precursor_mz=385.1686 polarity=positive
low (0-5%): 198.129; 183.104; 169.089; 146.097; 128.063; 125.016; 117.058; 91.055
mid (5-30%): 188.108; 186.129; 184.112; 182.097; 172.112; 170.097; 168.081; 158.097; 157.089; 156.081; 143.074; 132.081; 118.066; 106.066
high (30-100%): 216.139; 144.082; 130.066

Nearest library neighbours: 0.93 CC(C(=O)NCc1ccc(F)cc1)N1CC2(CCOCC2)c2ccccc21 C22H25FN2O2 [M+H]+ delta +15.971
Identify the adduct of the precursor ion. [M+H]+
Enter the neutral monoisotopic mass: 384.1605
So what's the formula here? C22H25ClN2O2
Product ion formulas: 216.139 C14H18NO+, 144.082 C10H10N+, 130.066 C9H8N+
What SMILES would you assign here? CC(C(=O)NCc1ccc(Cl)cc1)N1CC2(CCOCC2)c2ccccc21
Which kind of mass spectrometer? Bruker timsTOF Pro 2
Collision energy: 60 eV
CCS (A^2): 195.2
